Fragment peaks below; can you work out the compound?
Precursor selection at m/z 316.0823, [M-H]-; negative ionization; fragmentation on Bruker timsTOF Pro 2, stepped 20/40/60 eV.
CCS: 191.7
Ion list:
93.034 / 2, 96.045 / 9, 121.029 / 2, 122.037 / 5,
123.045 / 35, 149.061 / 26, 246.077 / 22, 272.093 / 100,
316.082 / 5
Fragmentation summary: 272.093 C15H14NO4-, 246.077 C13H12NO4-, 149.061 C9H9O2-, 123.045 C7H7O2-, 122.037 C7H6O2-, 96.045 C5H6NO-. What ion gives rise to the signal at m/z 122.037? C7H6O2-. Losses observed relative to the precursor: CO2 (carbon dioxide) to 272.093. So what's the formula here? C16H15NO6. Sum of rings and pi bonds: 10. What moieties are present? carboxylic acid, amide, benzene ring, furan. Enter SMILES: O=C(Cc1ccc2c(c1)OCCO2)NCc1ccc(C(=O)O)o1.
